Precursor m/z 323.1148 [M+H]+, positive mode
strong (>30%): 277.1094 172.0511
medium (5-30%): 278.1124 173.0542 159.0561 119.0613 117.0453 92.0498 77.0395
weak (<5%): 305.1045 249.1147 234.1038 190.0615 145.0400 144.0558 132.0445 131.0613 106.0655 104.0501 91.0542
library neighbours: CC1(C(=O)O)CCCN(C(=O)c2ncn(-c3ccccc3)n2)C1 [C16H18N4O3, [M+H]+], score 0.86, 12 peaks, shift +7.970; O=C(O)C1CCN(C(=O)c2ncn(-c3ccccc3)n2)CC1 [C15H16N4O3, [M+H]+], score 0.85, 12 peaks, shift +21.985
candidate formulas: C14H21ClF2N2S (-2.1 ppm), C17H14N4O3 (+2.9 ppm), C17H17ClF2N2 (+8.4 ppm), C7H15ClF4N8 (+9.6 ppm); 61 CHNOPSFCl formulas within 10 ppm
formula: C17H14N4O3
neutral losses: H2O (water) to 305.1045; CH2O2 (formic acid (or H2O + CO)) to 277.1094
diagnostic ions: 91.0542 = benzyl/tropylium, 77.0395 = phenyl
name: 2-[3-(1-phenyl-1H-1,2,4-triazole-3-amido)phenyl]acetic acid
smiles: O=C(O)Cc1cccc(NC(=O)c2ncn(-c3ccccc3)n2)c1
instrument: Bruker timsTOF Pro 2
collision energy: 40 eV
ccs: 181.9
